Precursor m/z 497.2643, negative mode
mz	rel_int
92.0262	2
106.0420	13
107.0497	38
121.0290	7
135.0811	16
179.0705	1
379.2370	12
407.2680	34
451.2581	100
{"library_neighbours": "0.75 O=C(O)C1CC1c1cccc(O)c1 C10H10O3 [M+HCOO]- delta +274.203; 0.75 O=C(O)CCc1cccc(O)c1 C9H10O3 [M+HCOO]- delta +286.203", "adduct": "[M+HCOO]-", "neutral_mass": "452.2675", "candidate_formulas": "C20H38F6N2S (+0.2 ppm), C27H36N2O4 (-3.1 ppm), C22H39ClF6 (+3.6 ppm); 44 CHNOPSFCl formulas within 5 ppm", "formula": "C27H36N2O4", "precursor_ion": "C28H37N2O6-", "fragments": "451.2581 C27H35N2O4-; 407.2680 C26H35N2O2-; 135.0811 C9H11O-; 107.0497 C7H7O-; 106.0420 C7H6O-", "groups": "carboxylic acid; amide; aniline nitrogen; benzene ring; piperidine", "smiles": "CCOc1cc(CC(=O)NC(CC(C)C)c2ccccc2N2CCCCC2)ccc1C(=O)O", "name": "Repaglinide", "reported_from": "Salvia regla", "instrument": "Orbitrap ID-X", "collision_energy": "stepped or merged NCE 15/20/60"}
